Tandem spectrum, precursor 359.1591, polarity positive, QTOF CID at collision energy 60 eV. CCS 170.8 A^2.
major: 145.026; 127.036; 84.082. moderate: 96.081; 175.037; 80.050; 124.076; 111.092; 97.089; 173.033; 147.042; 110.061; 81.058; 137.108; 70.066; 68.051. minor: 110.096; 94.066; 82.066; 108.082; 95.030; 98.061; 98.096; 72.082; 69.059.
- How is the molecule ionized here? [M+H]+
- Give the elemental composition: C17H21F3N2O3
- Contained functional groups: amide, alcohol, tertiary amine, benzene ring, pyrrolidine, trifluoromethyl
- Molecule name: 1-{4'-hydroxy-[1,3'-bipyrrolidin]-1'-yl}-2-[3-(trifluoromethyl)phenoxy]ethan-1-one
- Connectivity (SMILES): O=C(COc1cccc(C(F)(F)F)c1)N1CC(O)C(N2CCCC2)C1
